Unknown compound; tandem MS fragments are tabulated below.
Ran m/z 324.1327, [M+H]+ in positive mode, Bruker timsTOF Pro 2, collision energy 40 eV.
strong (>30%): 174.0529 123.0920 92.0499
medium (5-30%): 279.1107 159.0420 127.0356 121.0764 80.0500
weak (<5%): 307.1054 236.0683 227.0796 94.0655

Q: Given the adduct [M+H]+, what is the neutral mass? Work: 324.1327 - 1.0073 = 323.1254 Da.
The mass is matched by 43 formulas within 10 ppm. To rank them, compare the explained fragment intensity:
C11H22FN5OS2 +1.4 ppm, 100%
C16H16F3N3O +2.7 ppm, 100%
C11H22N3O6P +2.5 ppm, 97%
C14H13N9O +3.5 ppm, 97%
C11H14FN9O2 -0.1 ppm, 95%
Parsimony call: C16H16F3N3O (+2.7 ppm, RDBE 9) beats C11H22FN5OS2, which covers the fragments equally but needs more heteroatom kinds.
Formulas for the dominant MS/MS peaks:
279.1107 C15H14F3N2+, loss of formamide (or NH3 + CO) (CH3NO)
174.0529 C8H7F3N+, loss of C8H10N2O
159.0420 C8H6F3+, loss of C8H11N3O
123.0920 C7H11N2+, loss of C9H6F3NO
121.0764 C7H9N2+, loss of C9H8F3NO
92.0499 C6H6N+, loss of C10H11F3N2O
80.0500 C5H6N+, loss of C11H11F3N2O
Fragment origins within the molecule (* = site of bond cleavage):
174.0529 *C(N)c1cccc(C(F)(F)F)c1
159.0420 *C(*)c1cccc(C(F)(F)F)c1
123.0920 *N(C)Cc1ccccn1
121.0764 *N(C)Cc1ccccn1
Note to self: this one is c1(CN(C)C(=O)C(N)c2cccc(C(F)(F)F)c2)ccccn1, C16H16F3N3O.
